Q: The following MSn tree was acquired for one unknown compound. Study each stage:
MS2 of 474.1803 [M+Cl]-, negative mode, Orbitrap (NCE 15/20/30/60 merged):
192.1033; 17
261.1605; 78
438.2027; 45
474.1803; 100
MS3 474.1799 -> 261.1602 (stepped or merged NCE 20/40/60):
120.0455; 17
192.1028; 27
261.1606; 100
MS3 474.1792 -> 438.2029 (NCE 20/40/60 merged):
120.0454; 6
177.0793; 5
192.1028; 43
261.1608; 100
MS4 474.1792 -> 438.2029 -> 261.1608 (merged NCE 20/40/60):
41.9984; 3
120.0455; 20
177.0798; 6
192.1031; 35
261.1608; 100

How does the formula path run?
C24H29ClN3O5- -(C9H8ClNO3)-> C15H21N2O2-
C24H29ClN3O5- -(ClH)-> C24H28N3O5- -(C9H7NO3)-> C15H21N2O2-
MolecularFormula: C24H29N3O5. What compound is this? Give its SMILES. COc1cccc(CNC(=O)C2(C)CCCN(C(=O)Nc3ccc4c(c3)OCCO4)C2)c1. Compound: N1-(2,3-DIHYDRO-1,4-BENZODIOXIN-6-YL)-N3-[(3-METHOXYPHENYL)METHYL]-3-METHYLPIPERIDINE-1,3-DICARBOXAMIDE.
